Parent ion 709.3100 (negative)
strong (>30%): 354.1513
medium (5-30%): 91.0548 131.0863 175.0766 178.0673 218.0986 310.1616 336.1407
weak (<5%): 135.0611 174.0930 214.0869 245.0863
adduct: [2M-H]-
formula: C21H22FNO3
fragments: 354.1513 C21H21FNO3-; 336.1407 C21H19FNO2-; 310.1616 C20H21FNO-; 178.0673 C10H9FNO-; 131.0863 C10H11-
smiles: O=C(O)CCC(Cc1ccccc1)NC(=O)C1CC1c1cccc(F)c1
instrument: Bruker timsTOF Pro 2
collision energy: 60 eV
ccs: 261.2
